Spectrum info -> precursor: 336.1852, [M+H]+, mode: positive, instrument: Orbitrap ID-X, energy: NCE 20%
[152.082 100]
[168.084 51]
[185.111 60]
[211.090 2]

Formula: C16H25N5OS
Groups: urea; pyrazole; thiazole
Smiles: CCc1cc(NC(=O)NC(C)c2nc(C(C)(C)C)cs2)n(C)n1
